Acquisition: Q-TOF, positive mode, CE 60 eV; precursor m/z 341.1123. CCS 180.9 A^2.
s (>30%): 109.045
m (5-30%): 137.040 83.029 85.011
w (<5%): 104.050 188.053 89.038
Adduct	[M+H]+
Neutral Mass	340.1046
Precursor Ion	C19H18FN2OS+
Fragments	137.040 C8H6FO+; 109.045 C7H6F+; 104.050 C7H6N+
Diagnostic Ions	109.045 = fluorobenzyl
Formula	C19H17FN2OS
Rdbe	12
Groups	amide; benzene ring; thiazole; aryl fluoride
Name	3-fluoro-5-methyl-N-[2-(2-phenyl-1,3-thiazol-4-yl)ethyl]benzamide
Smiles	c1ccccc1-c1nc(CCNC(=O)c2cc(C)cc(F)c2)cs1
